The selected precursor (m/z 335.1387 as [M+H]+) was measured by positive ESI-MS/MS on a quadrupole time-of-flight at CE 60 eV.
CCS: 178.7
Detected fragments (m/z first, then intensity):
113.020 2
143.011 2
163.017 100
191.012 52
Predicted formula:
C15H18F4N2O2
2D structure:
CC(O)CN1CCN(C(=O)c2ccc(F)c(C(F)(F)F)c2)CC1
Structure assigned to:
1-{4-[4-fluoro-3-(trifluoromethyl)benzoyl]piperazin-1-yl}propan-2-ol
